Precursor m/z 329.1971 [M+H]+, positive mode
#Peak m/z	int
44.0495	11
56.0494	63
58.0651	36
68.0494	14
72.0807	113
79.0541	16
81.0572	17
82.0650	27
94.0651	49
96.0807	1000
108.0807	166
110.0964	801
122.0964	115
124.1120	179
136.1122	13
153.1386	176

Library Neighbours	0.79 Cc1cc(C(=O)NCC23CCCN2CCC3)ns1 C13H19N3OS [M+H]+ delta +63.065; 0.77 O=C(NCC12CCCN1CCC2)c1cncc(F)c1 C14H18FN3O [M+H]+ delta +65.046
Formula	C18H24N4O2
Smiles	COc1ccc(-c2noc(C(C)N3CCC4(CCNC4)C3)n2)cc1
Instrument	Orbitrap ID-X
Collision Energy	60% (normalized)
